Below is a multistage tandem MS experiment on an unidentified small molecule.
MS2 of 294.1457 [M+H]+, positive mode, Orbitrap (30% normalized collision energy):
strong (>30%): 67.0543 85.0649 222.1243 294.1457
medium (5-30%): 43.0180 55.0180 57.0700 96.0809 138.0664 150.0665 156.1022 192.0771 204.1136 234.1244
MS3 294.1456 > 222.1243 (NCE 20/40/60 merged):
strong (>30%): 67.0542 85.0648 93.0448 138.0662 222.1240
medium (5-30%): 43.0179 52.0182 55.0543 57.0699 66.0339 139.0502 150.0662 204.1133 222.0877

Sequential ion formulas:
C14H20N3O4+ -(C3H4O2)-> C11H16N3O2+
formula: C14H19N3O4
smiles: Cc1cc(C(=O)N(CCC(=O)O)CC2CCCO2)ncn1
